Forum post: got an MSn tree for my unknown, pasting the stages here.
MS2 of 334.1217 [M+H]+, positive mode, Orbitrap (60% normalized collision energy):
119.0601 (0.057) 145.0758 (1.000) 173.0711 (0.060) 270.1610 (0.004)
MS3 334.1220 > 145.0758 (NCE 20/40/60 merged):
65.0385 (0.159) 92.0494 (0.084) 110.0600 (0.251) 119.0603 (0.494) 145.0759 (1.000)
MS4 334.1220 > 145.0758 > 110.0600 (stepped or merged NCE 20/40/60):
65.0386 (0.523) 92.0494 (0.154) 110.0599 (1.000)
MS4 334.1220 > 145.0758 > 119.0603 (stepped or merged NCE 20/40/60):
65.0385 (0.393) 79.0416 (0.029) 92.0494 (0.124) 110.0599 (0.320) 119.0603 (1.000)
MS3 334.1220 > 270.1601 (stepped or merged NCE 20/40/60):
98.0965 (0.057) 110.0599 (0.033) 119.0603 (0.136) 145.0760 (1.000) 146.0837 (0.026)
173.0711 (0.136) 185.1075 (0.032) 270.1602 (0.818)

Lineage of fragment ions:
C16H20N3O3S+ -(C7H11NO3S)-> C9H9N2+ -(C2H2)-> C7H7N2+
C16H20N3O3S+ -(O2S)-> C16H20N3O+
- Predicted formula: C16H19N3O3S
- Elucidated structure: Cc1cccn2cc(CC(=O)N3CC4CS(=O)(=O)CC4C3)nc12
